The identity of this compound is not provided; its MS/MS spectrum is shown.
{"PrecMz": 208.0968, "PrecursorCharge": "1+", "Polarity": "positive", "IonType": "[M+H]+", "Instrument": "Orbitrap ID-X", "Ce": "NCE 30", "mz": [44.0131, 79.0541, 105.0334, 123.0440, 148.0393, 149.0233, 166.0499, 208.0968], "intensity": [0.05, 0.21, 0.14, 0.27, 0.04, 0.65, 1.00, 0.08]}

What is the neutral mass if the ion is [M+H]+? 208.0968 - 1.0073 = 207.0895 Da.
5 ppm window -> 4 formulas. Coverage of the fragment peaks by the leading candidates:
C11H13NO3 -0.1 ppm, 100%
C9H15F2NS +0.9 ppm, 79%
C6H14ClN5O +4.0 ppm, 2%
C5H14N5O2P +4.9 ppm, 10%
Peak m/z 123.0440 is consistent with C7H7O2+, a subformula of C11H13NO3 but not of C9H15F2NS.
Taking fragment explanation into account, C11H13NO3 ranks highest (-0.1 ppm; RDBE 6).
What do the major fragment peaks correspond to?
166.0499 C8H8NO3+, loss of propene (C3H6)
149.0233 C8H5O3+, loss of C3H9N
148.0393 C8H6NO2+, loss of C3H8O
123.0440 C7H7O2+, loss of C4H7NO
105.0334 C7H5O+, loss of C4H9NO2; benzoyl
79.0541 C6H7+, loss of C5H7NO3
44.0131 CH2NO+, loss of C10H12O2
Record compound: N-Isopropylterephthalamic acid [C11H13NO3] CC(C)NC(=O)c1ccc(C(=O)O)cc1
